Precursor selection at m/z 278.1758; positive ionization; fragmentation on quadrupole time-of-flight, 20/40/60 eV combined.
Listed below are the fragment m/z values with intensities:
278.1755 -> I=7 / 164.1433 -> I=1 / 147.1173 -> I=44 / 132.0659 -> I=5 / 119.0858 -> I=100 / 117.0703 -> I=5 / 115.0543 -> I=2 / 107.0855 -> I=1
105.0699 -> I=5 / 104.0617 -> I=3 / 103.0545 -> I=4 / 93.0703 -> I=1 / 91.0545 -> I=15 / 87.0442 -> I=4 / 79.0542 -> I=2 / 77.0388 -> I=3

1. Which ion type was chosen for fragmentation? [M+H]+
2. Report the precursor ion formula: C16H24NO3+
3. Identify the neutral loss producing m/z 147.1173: C5H9NO3
4. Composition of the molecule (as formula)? C16H23NO3
5. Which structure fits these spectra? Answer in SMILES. Cc1cc(C)cc(CC(C)NC(=O)C2COCCO2)c1
